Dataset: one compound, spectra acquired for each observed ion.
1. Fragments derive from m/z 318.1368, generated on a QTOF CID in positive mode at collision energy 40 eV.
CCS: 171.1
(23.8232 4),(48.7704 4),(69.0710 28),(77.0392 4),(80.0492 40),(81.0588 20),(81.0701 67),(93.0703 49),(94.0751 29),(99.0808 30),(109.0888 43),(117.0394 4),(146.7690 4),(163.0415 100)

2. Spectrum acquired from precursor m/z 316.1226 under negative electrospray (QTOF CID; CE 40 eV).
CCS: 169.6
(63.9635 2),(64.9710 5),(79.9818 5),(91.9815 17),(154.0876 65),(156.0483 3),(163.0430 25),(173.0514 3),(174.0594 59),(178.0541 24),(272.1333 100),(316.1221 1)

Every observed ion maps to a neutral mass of 317.1295 from 318.1368 as [M+H]+; 317.1299 from 316.1226 as [M-H]-.
Q: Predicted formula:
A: C14H23NO5S
Q: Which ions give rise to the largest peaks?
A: from the [M+H]+ precursor, 163.0415 C6H11O3S+; 109.0888 C7H11N+; 93.0703 C7H9+; 81.0701 C6H9+; 80.0492 C5H6N+
Q: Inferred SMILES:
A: C(C1CCOCC1)S(=O)(=O)N1CC2CCCC2(C(=O)O)C1
